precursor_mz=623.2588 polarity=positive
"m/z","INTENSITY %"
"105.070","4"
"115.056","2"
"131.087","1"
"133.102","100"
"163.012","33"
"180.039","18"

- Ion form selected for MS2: [2M+H]+
- Molecular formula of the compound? C15H16F3N3O
- In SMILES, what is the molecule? Cc1cccc(C(C)NC(=O)c2nc[nH]c2C(F)(F)F)c1C
- What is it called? N-[1-(2,3-dimethylphenyl)ethyl]-5-(trifluoromethyl)-1H-imidazole-4-carboxamide
- MS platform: Bruker timsTOF Pro 2
- Collision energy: 60 eV
- CCS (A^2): 238.7
